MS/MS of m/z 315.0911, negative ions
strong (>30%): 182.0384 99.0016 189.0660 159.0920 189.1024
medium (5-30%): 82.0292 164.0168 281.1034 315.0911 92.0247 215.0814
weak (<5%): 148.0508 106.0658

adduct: [M-H]-
formula: C15H16N4O2S
rdbe: 10
smiles: Cc1ccccc1NC(=O)N1CCN(c2nccs2)C(=O)C1
name: N-(2-methylphenyl)-3-oxo-4-(1,3-thiazol-2-yl)piperazine-1-carboxamide
instrument: Orbitrap ID-X
collision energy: 30% (normalized)
